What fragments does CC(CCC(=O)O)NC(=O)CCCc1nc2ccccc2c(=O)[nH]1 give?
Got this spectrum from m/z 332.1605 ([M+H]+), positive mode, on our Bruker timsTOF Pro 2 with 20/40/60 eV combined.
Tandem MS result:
92.0503 3 C6H6N+
100.0764 3 C5H10NO+
101.0604 2 C5H9O2+
118.0871 3 C5H12NO2+
120.0453 4 C7H6NO+
144.0452 4 C9H6NO+
146.0608 2
161.0721 7 C9H9N2O+
170.0624 3 C11H8NO+
173.0721 13 C10H9N2O+
187.0878 100 C11H11N2O+
214.0986 16 C12H12N3O+
215.0830 83 C12H11N2O2+
314.1507 9 C17H20N3O3+
332.1606 80 C17H22N3O4+
CCS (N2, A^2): 179.2
